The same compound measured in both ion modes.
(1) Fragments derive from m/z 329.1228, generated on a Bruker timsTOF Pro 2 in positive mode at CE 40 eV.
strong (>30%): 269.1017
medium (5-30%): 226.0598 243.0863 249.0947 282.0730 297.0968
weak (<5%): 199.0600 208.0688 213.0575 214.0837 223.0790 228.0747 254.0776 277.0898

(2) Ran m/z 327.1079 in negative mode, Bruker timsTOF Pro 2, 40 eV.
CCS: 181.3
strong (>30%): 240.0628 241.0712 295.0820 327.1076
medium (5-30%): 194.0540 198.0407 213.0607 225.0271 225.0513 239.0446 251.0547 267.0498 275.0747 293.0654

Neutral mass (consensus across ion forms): 328.1155 from 329.1228 as [M+H]+; 328.1152 from 327.1079 as [M-H]-
Formula:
C14H15F3N4O2
Identify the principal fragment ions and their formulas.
from the [M+H]+ precursor, 297.0968 C13H12F3N4O+, 269.1017 C12H12F3N4+, 249.0947 C12H11F2N4+, 243.0863 C10H10F3N4+, 226.0598 C10H7F3N3+
Molecule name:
2-methoxy-N-[3-(5-methyl-1H-1,2,4-triazol-3-yl)-5-(trifluoromethyl)phenyl]propanamide
Proposed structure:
COC(C)C(=O)Nc1cc(-c2n[nH]c(C)n2)cc(C(F)(F)F)c1
